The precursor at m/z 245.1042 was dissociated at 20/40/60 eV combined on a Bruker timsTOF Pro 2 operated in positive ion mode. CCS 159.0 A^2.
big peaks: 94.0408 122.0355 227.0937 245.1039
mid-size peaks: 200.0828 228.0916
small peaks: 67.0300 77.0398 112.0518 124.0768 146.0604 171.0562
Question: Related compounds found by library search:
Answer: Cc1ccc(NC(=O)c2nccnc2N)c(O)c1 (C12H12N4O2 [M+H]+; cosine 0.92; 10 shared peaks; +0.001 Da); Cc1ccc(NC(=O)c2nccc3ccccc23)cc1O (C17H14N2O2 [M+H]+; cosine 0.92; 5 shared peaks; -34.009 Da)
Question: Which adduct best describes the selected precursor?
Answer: [M+H]+
Question: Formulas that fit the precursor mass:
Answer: C7H15F3N4S (-0.1 ppm), C9H13FN4O3 (-1.0 ppm), C12H12N4O2 (+3.7 ppm), C9H16ClF3N2 (+6.2 ppm); 15 CHNOPSFCl formulas within 10 ppm
Question: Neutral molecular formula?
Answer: C12H12N4O2
Question: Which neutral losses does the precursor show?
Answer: H2O (water) to 227.0937
Question: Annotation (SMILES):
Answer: Cc1cccc(NC(=O)c2nccnc2N)c1O
